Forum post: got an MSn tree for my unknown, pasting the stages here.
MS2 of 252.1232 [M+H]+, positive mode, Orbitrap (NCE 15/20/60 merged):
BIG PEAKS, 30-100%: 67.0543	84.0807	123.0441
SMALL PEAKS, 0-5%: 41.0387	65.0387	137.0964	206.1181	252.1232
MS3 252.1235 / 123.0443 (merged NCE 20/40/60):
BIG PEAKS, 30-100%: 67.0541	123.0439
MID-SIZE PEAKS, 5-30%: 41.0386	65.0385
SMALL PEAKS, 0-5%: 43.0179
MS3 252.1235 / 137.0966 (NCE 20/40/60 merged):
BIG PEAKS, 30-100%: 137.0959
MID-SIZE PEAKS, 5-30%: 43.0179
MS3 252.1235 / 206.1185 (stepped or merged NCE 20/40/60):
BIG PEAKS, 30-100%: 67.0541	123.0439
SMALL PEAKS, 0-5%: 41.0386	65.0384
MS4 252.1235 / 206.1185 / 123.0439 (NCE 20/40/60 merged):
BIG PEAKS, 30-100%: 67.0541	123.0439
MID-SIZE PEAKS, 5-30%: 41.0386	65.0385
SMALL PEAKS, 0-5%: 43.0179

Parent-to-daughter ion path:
C13H18NO4+, minus C6H11NO2 gives C7H7O2+
C13H18NO4+, minus CH2O2 gives C12H16NO2+, minus C5H9N gives C7H7O2+
- what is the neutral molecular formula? C13H17NO4
- Molecular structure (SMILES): Cc1cc(C(=O)N(C2CC2)C(C)C(=O)O)oc1C
